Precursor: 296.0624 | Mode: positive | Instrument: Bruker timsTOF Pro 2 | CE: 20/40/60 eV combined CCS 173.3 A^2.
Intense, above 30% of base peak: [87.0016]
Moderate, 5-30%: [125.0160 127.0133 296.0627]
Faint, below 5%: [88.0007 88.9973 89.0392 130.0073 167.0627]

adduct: [M+H]+
neutral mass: 295.0546
precursor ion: C13H15ClN3OS+
fragments: 167.0627 C10H12Cl+, 125.0160 C7H6Cl+, 87.0016 C2H3N2S+
diagnostic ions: 125.0160 = chlorobenzyl
formula: C13H14ClN3OS
rdbe: 8
groups: amide; benzene ring; aryl chloride
smiles: CC(C)C(NC(=O)c1cnns1)c1ccc(Cl)cc1
